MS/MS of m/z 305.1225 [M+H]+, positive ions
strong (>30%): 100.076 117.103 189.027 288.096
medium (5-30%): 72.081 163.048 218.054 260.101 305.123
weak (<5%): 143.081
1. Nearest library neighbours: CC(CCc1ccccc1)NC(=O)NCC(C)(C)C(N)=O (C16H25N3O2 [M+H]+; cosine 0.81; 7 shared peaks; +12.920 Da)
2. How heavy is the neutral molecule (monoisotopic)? 304.1147
3. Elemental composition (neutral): C12H15F3N4O2
4. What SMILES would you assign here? CC(C)(CNC(=O)Nc1cc(C(F)(F)F)ccn1)C(N)=O
5. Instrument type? Bruker timsTOF Pro 2
6. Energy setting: 20 eV
7. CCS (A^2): 165.2
